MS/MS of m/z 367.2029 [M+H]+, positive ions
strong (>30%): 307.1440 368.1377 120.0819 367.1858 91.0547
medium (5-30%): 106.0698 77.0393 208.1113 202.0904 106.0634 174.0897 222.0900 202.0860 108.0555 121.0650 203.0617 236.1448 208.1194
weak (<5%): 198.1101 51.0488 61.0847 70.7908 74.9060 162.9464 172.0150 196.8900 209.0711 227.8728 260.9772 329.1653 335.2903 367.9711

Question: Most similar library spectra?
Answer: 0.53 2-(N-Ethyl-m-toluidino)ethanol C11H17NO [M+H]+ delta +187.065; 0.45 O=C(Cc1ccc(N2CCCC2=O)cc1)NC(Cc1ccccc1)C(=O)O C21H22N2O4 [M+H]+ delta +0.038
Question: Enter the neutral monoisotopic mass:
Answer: 366.1943
Question: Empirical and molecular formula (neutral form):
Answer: C22H26N2O3
Question: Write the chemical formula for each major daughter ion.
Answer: 307.1440 C19H19N2O2+, 202.0860 C12H12NO2+, 174.0897 C11H12NO+, 120.0819 C8H10N+, 108.0555 C7H8O+, 106.0634 C7H8N+, 91.0547 C7H7+, 77.0393 C6H5+
Question: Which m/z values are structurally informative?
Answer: 91.0547 = benzyl/tropylium; 77.0393 = phenyl
Question: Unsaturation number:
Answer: 11
Question: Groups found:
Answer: amide, lactam, benzene ring
Question: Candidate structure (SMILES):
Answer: CC(C)OCc1ccc(CNC(=O)C2CC(=O)N(c3ccccc3)C2)cc1
Question: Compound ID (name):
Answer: 5-oxo-1-phenyl-N-({4-[(propan-2-yloxy)methyl]phenyl}methyl)pyrrolidine-3-carboxamide
Question: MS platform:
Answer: Bruker timsTOF Pro 2
Question: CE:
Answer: 20/40/60 eV combined
Question: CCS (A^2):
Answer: 192.2
